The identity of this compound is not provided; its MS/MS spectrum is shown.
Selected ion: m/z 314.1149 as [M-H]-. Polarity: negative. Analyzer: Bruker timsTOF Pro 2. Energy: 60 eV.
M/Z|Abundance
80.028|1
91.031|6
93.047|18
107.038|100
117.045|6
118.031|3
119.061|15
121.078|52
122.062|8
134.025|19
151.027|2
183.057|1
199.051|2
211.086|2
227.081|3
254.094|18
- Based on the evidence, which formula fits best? C16H17N3O4
- Detected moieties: carboxylic acid; amide; methoxy; benzene ring; pyrazole
- SMILES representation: COc1cc(NC(=O)c2n[nH]c3c2CCCC3)ccc1C(=O)O
- Name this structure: 2-methoxy-4-(4,5,6,7-tetrahydro-1H-indazole-3-amido)benzoic acid
